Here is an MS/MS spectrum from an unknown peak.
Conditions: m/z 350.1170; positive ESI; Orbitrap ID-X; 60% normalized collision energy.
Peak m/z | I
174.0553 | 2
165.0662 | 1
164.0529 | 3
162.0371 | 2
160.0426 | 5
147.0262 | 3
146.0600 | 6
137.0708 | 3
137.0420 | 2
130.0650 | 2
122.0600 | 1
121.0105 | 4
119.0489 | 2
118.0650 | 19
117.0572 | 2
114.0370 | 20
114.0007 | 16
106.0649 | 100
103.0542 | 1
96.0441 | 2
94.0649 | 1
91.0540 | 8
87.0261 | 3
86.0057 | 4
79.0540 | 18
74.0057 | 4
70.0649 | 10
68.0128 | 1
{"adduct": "[M+H]+", "formula": "C16H19N3O4S", "groups": "carboxylic acid; amide; lactam; primary amine; thioether; benzene ring", "smiles": "CC1(C)SC2C(NC(=O)C(N)c3ccccc3)C(=O)N2C1C(=O)O", "name": "Ampicillin"}
